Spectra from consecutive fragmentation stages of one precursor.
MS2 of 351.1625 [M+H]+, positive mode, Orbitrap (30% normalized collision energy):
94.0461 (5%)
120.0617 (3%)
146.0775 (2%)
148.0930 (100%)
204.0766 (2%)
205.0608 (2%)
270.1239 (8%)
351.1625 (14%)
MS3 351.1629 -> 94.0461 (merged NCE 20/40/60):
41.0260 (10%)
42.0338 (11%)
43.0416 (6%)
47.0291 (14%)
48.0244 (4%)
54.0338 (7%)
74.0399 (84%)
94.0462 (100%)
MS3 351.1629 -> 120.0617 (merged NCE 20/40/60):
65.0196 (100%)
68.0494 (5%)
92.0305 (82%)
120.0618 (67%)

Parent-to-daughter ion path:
C17H21F2N4O2+ -(C14H15N3O2)-> C3H6F2N+
C17H21F2N4O2+ -(C12H13N3O2)-> C5H8F2N+
Proposed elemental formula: C17H20F2N4O2. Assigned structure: Cc1cc(-c2nc(C(=O)NC3CCN(CC(F)F)CC3)co2)ccn1.
